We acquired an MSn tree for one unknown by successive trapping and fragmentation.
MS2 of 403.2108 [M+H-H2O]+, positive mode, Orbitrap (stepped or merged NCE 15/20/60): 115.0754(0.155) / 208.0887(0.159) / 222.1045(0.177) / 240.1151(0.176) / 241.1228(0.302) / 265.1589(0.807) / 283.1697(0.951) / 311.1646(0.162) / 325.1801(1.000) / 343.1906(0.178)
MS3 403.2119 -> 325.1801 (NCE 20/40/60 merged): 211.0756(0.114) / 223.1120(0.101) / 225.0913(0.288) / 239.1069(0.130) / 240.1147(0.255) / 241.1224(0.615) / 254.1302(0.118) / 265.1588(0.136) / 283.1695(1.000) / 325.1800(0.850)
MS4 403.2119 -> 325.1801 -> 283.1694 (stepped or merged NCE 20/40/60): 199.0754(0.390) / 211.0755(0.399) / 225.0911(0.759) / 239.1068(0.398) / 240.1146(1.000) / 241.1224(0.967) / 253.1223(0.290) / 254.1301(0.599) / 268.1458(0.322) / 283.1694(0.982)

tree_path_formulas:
C23H31O6+ -(C2H6O3)-> C21H25O3+ -(C2H2O)-> C19H23O2+
What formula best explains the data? C23H32O7
Write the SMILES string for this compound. COC(=O)C1(C)CCC(O)C2(C)c3c(O)cc(C(C)C)cc3C(O)C(OC(C)=O)C12
